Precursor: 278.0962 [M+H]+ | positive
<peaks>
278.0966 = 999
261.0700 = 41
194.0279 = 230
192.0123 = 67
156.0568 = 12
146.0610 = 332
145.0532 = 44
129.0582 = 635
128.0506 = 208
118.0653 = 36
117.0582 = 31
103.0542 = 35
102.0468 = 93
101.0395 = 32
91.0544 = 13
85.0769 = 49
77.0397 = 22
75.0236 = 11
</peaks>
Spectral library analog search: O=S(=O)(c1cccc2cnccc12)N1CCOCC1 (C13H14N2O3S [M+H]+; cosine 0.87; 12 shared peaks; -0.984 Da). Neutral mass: 277.0885. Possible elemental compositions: C13H15N3O2S (+1.5 ppm), C12H17ClFNO3 (+3.0 ppm), C13H12FN3O3 (+9.6 ppm); 30 CHNOPSFCl formulas within 10 ppm. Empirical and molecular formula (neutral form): C13H15N3O2S. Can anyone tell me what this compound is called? 1-(isoquinoline-5-sulfonyl)pyrrolidin-3-amine. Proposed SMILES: NC1CCN(S(=O)(=O)c2cccc3cnccc23)C1. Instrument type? Bruker timsTOF Pro 2. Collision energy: 20/40/60 eV combined. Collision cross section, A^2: 163.0.
